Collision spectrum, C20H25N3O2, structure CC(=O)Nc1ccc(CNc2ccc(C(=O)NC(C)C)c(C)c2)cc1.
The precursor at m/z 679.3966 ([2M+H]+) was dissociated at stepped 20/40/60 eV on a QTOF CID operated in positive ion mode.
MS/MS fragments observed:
- LARGE: 281.129 [C17H17N2O2+], 340.203 [C20H26N3O2+]
- MEDIUM: 134.061 [C8H8NO+], 148.077 [C9H10NO+]
- SMALL: 106.066 [C7H8N+], 298.192 [C18H24N3O+]
CCS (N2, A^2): 252.1
